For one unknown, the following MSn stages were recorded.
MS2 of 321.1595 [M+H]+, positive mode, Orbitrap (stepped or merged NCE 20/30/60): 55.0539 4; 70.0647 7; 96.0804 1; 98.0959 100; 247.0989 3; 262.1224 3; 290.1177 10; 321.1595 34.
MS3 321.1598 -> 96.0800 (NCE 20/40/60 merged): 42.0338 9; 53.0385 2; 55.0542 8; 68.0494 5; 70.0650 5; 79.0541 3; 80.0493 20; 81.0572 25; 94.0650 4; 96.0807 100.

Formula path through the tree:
C20H21N2O2+ -(C14H11NO2)-> C6H10N+
Q: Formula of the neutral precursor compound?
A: C20H20N2O2
Q: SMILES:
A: O=C(CN1CCCCC1)Nc1cccc2c1C(=O)c1ccccc1-2
